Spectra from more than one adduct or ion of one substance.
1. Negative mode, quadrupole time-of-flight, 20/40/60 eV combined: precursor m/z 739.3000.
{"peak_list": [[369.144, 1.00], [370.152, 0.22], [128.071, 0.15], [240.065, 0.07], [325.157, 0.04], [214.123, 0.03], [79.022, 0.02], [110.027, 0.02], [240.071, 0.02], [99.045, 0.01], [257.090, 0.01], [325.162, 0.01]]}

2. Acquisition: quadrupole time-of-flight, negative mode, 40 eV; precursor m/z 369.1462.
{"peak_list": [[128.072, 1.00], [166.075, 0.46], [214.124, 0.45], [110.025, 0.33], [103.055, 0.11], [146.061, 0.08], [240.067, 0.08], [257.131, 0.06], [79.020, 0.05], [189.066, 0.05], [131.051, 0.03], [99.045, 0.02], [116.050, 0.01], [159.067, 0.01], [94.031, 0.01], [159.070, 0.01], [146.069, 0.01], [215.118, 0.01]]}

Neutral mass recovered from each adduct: 370.1536 from 739.3000 as [2M-H]-; 370.1535 from 369.1462 as [M-H]-.
{"formula": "C20H22N2O5", "fragments": "from the [M-H]- precursor, 214.124 C14H16NO-, 166.075 C8H10N2O2-, 128.072 C6H10NO2-, 110.025 C5H4NO2-, 103.055 C8H7-", "smiles": "N(C(=O)c1ccco1)C(Cc1ccccc1)C(=O)N1CCCC(C(=O)O)C1"}
